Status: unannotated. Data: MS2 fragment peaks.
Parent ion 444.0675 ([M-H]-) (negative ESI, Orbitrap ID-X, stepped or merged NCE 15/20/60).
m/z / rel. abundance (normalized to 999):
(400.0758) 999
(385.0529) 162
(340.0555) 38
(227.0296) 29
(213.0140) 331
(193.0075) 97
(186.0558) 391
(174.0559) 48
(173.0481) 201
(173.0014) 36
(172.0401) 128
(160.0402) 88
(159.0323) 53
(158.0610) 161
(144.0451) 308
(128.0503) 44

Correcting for [M-H]-, the parent compound comes out at 444.0675 + 1.0073 = 445.0748 Da.
Mass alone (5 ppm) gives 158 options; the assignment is C20H13F6NO4, error -0.2 ppm, RDBE 12.
Can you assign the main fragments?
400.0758 C19H12F6NO2-, loss of carbon dioxide (CO2)
213.0140 C8H3F6-, loss of C12H9NO4
186.0558 C11H8NO2-, loss of C9H4F6O2
173.0481 C10H7NO2-, loss of C10H5F6O2
172.0401 C10H6NO2-, loss of C10H6F6O2
158.0610 C10H8NO-, loss of C10H4F6O3
144.0451 C9H6NO-, loss of C11H6F6O3
Fragment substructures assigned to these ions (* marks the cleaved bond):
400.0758 *C(C#N)=Cc1ccc(OCc2ccc(C(F)(F)F)cc2C(F)(F)F)c(OC)c1
213.0140 *c1ccc(C(F)(F)F)cc1C(F)(F)F
173.0481 *Oc1ccc(C=C(*)C#N)cc1OC
158.0610 *C(C#N)=Cc1ccc(*)c(OC)c1
On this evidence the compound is PROTAC ERRalpha ligand 2 (C20H13F6NO4), SMILES COc1cc(C=C(C#N)C(=O)O)ccc1OCc1ccc(C(F)(F)F)cc1C(F)(F)F.
